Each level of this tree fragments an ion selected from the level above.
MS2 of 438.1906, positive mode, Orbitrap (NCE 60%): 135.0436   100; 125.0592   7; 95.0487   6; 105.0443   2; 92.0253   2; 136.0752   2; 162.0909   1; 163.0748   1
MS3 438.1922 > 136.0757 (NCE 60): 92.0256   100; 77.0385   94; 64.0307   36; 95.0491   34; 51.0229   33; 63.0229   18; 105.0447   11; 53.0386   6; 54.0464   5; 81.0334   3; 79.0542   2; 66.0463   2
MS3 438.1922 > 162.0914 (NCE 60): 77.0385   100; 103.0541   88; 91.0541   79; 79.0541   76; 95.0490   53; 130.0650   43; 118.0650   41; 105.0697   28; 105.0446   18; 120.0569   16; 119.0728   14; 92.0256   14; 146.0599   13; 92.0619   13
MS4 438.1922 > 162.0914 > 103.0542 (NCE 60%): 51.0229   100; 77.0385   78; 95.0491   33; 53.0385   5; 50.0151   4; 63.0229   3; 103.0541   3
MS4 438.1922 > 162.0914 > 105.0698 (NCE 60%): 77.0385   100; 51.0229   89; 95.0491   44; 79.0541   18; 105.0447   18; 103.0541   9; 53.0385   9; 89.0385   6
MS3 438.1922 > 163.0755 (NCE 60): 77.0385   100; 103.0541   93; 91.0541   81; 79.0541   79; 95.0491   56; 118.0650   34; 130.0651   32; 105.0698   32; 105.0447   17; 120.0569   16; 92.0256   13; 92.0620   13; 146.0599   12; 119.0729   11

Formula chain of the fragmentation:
C25H28NO6+ -(C17H18O5)-> C8H10NO+
C25H28NO6+ -(C15H16O5)-> C10H12NO+ -(C2H5NO)-> C8H7+
C25H28NO6+ -(C15H16O5)-> C10H12NO+ -(C2H3NO)-> C8H9+
C25H28NO6+ -(C15H17NO4)-> C10H11O2+
ADDUCT: [M+H]+
FORMULA: C25H27NO6
SMILES: COc1ccc(OCC(O)CN(C(=O)c2ccc(OC)cc2)c2ccc(OC)cc2)cc1
